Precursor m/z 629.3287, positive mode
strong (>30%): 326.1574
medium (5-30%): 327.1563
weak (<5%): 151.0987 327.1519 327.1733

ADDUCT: [2M+Na]+
FORMULA: C15H21N5O2
SMILES: n1c(COC)cc(N(CC2CCOC2)C2CC2)n2ncnc12
INSTRUMENT: Bruker timsTOF Pro 2
COLLISION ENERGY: 40 eV
CCS: 257.8
